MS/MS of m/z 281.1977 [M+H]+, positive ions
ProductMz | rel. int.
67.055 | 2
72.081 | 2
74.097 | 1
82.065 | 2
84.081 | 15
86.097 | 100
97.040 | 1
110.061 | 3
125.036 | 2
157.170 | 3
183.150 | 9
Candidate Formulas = C14H24N4O2 (+1.8 ppm), C11H25FN4O3 (-2.3 ppm), C12H29N2O3P (-4.1 ppm), C13H29ClN2O2 (-4.8 ppm), C9H25ClN8 (+4.8 ppm); 6 CHNOPSFCl formulas within 10 ppm
Formula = C14H24N4O2
Fragments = 183.150 C10H19N2O+, 157.170 C9H21N2+, 110.061 C6H8NO+, 86.097 C5H12N+, 84.081 C5H10N+
Smiles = C1CC(CN(CC)CC)CN1C(=O)Nc1conc1C
Instrument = Bruker timsTOF Pro 2
Collision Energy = 40 eV
Ccs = 165.8
